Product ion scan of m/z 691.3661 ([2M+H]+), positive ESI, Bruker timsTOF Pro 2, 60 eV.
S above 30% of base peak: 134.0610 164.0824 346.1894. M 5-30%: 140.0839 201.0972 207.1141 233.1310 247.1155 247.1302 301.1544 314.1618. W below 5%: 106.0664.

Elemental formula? C17H23N5O3. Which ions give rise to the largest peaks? 346.1894 C17H24N5O3+, 164.0824 C8H10N3O+, 134.0610 C8H8NO+. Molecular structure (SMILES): CCc1cncc(C(=O)N2CC(OC)CC2c2n[nH]c(=O)n2CC)c1. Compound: 4-ethyl-3-[(2S,4S)-1-(5-ethylpyridine-3-carbonyl)-4-methoxypyrrolidin-2-yl]-4,5-dihydro-1H-1,2,4-triazol-5-one.
